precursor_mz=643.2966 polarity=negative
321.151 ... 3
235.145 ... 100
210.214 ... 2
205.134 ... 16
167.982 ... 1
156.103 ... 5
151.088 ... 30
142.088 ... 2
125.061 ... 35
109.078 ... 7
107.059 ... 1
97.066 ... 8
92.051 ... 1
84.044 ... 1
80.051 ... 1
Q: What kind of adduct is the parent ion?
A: [2M-H]-
Q: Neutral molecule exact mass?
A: 322.1529
Q: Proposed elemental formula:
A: C16H22N2O5
Q: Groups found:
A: carboxylic acid; amide; piperidine
Q: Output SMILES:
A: n1oc(C(=O)O)cc1C1CCN(C(=O)CC2CCCCO2)CC1
Q: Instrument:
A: Bruker timsTOF Pro 2
Q: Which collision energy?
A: 60 eV
Q: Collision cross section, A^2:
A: 256.0
